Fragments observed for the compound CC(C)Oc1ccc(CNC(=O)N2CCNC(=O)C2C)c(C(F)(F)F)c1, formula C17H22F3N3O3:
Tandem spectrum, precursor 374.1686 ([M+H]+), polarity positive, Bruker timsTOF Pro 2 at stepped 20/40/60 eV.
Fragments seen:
>30%: 175.0371 [C8H6F3O+]. 5-30%: 217.0841 [C11H12F3O+],113.0713 [C5H9N2O+],87.0917 [C4H11N2+],141.0662 [C6H9N2O2+]. <5%: 127.0358 [C7H5F2+],125.0400,170.0931.
